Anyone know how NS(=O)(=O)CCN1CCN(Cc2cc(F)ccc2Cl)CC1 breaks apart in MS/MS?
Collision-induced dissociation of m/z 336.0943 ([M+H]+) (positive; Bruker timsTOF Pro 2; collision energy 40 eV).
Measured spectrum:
30-100%: 151.0539 / 143.0062 [C7H5ClF+] / 113.1076 [C6H13N2+]
5-30%: 336.0955 [C13H20ClFN3O2S+] / 241.0906 [C12H15ClFN2+] / 198.0484 [C10H10ClFN+] / 186.0480 [C9H10ClFN+] / 112.0996 [C6H12N2+] / 84.0807 [C5H10N+] / 84.0682 [C4H8N2+] / 70.0652 [C4H8N+]
Ion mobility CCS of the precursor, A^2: 169.6
